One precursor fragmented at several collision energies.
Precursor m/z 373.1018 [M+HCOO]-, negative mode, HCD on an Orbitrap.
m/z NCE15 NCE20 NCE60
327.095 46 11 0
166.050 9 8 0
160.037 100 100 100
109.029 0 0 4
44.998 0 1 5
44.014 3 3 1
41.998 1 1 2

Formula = C15H15F3N2O3
Smiles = O=C(NCCC(O)c1ccco1)Nc1ccc(C(F)(F)F)cc1
